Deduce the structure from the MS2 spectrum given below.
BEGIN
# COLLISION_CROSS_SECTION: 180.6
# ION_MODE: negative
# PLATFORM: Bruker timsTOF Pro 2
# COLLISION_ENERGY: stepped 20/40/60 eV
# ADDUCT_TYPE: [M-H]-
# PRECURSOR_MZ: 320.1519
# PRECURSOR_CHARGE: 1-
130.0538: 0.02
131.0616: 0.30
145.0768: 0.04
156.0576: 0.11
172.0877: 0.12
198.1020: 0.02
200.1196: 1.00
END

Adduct [M-H]- -> M = 320.1519 + 1.0073 = 321.1592 Da
26 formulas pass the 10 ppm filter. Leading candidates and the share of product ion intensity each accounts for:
C18H19N5O +0.7 ppm, 100%
C15H20FN5O2 -2.9 ppm, 100%
C16H24N3O2P -4.5 ppm, 100%
Tied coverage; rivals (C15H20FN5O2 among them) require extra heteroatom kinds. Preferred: C18H19N5O, +0.7 ppm, RDBE 12.
With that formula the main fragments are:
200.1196 C12H14N3-, loss of C6H4N2O
172.0877 C10H10N3-, loss of C8H8N2O
156.0576 C9H6N3-, loss of C9H12N2O
145.0768 C9H9N2-, loss of C9H9N3O
131.0616 C8H7N2-, loss of C10H11N3O
Record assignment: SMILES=Cc1ccc2[nH]c(C3CCCN3C(=O)Nc3ccncc3)nc2c1; formula=C18H19N5O
